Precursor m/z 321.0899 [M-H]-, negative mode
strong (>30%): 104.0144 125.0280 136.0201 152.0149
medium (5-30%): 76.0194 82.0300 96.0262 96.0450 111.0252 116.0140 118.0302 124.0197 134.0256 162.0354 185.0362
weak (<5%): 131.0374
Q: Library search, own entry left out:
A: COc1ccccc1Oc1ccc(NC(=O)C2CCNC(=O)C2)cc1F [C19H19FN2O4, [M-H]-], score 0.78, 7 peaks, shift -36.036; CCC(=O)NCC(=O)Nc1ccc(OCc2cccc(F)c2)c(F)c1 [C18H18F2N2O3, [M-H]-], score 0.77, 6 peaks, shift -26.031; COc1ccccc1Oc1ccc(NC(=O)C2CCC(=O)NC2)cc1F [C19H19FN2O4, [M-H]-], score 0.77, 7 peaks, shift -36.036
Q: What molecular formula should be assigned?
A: C15H15FN2O5
Q: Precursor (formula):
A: C15H14FN2O5-
Q: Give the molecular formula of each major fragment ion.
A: 152.0149 C7H3FNO2-, 136.0201 C7H3FNO-, 125.0280 C6H4FNO-, 116.0140 C7H2NO-, 104.0144 C6H2NO-
Q: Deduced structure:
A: c1(F)cc(NC(=O)c2oc(C)nc2C)ccc1OC(C)C(=O)O
Q: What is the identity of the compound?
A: 2-[4-(2,4-dimethyl-1,3-oxazole-5-amido)-2-fluorophenoxy]propanoic acid
Q: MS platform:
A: Bruker timsTOF Pro 2
Q: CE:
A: 60 eV
Q: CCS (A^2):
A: 250.1
